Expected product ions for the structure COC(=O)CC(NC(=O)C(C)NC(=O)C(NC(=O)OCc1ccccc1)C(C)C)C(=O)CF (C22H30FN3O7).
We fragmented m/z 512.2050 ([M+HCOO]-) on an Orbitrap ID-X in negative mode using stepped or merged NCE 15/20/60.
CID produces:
mass/charge, height
110.0243, 51
141.0666, 8
142.0507, 4
169.0489, 5
169.0978, 4
212.1035, 9
306.1083, 2
338.1342, 34
358.1403, 100
